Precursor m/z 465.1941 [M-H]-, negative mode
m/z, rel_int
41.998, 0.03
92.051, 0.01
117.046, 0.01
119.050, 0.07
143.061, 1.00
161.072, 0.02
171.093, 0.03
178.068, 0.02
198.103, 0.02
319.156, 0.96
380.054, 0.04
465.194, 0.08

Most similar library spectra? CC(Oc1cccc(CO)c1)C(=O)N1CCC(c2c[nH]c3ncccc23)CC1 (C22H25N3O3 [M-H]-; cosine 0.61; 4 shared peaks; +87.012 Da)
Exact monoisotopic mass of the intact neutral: 466.2005
Candidate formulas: C17H37ClFN2O7P (+0.6 ppm), C19H35ClN4O5S (-0.6 ppm), C28H26N4O3 (+1.9 ppm), C22H33F3O5S (+2.8 ppm), C27H30O7 (+4.8 ppm); 113 CHNOPSFCl formulas within 5 ppm
State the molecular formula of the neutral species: C28H26N4O3
What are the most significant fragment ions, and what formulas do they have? 319.156 C19H19N4O-; 143.061 C9H7N2-; 119.050 C8H7O-
Identify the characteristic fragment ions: 41.998 = cyanate
Top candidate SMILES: c1ccc2c(c1)OC(C(=O)Nc1cccc(C(=O)N3CCC(c4c[nH]c5ncccc45)CC3)c1)C2
Which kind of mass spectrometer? Orbitrap ID-X, MSn scans merged into one pseudo-MS2
Energy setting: stepped or merged NCE 20/30/40/60
